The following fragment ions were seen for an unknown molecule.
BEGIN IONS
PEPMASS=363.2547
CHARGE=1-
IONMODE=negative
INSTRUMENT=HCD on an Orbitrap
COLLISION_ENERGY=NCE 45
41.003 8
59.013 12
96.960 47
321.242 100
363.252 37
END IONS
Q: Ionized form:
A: [M-H]-
Q: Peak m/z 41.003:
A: C2HO-
Q: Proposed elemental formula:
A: C22H36O4
Q: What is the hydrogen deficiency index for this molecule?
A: 5
Q: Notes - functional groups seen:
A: carboxylic acid, ester
Q: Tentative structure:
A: C=C1CCC2C(C)(COC(C)=O)CCCC2(C)C1CCC(C)CC(=O)O
